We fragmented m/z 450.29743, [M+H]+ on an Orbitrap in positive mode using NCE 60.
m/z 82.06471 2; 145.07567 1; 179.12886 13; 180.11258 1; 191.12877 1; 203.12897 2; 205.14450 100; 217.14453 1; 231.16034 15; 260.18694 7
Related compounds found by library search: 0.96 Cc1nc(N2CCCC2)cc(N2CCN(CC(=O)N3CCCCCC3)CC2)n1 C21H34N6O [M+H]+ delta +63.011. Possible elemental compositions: C25H35N7O (-0.3 ppm), C22H44NO6P (-1.0 ppm), C30H37F2N (+1.7 ppm), C24H39F4NO2 (-3.4 ppm), C23H40N5O2P (-4.0 ppm); 27 CHNOPSFCl formulas within 5 ppm. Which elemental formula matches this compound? C25H35N7O. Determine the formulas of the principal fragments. 260.18694 C14H22N5+, 231.16034 C13H19N4+, 205.14450 C11H17N4+, 179.12886 C9H15N4+. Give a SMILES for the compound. Cc1cc(N2CCCC2)nc(N2CCN(CC(=O)N3CCN(c4ccccc4)CC3)CC2)n1. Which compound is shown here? 2-{4-[4-methyl-6-(pyrrolidin-1-yl)pyrimidin-2-yl]piperazin-1-yl}-1-(4-phenylpiperazin-1-yl)ethan-1-one.
